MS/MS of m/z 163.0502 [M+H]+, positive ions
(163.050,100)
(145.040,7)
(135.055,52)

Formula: C8H6N2O2
Smiles: c1cc2cc[nH]c2nc1C(=O)O
Name: 1H-pyrrolo[2,3-b]pyridine-6-carboxylic acid
Instrument: Orbitrap ID-X
Collision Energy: NCE 20
